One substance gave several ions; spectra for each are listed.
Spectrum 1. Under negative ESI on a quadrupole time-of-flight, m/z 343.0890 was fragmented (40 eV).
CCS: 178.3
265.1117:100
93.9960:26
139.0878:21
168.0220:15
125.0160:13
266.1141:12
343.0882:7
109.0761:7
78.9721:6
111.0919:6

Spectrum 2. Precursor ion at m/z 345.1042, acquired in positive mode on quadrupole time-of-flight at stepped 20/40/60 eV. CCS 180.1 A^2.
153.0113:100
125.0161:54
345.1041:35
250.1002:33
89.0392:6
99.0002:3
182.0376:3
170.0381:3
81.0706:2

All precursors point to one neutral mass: 344.0963 from 343.0890 as [M-H]-; 344.0969 from 345.1042 as [M+H]+.
Molecular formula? C15H21ClN2O3S. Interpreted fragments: from the [M+H]+ precursor, 250.1002 C14H17ClNO+, 182.0376 C9H9ClNO+, 153.0113 C6H5N2OS+, 125.0161 C5H5N2S+, 89.0392 C7H5+. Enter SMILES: Cc1cc(Cl)cc(C(=O)NCC2CCCC2NS(C)(=O)=O)c1.
